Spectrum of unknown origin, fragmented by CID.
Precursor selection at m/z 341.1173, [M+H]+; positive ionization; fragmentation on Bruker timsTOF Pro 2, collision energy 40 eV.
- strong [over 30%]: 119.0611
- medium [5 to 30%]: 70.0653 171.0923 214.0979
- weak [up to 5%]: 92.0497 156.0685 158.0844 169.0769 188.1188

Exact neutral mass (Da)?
340.1091
Annotated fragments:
214.0979 C12H12N3O+, 171.0923 C11H11N2+, 158.0844 C10H10N2+, 119.0611 C7H7N2+, 70.0653 C4H8N+
Peak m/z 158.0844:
C10H10N2+
Assigned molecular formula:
C18H17ClN4O
Calculate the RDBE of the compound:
12
Please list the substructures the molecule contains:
urea, benzene ring, pyrrolidine, imidazole, aryl chloride
Structure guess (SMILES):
O=C(Nc1cccc(Cl)c1)N1CCCC1c1nc2ccccc2[nH]1
What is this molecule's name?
2-(1H-1,3-benzodiazol-2-yl)-N-(3-chlorophenyl)pyrrolidine-1-carboxamide
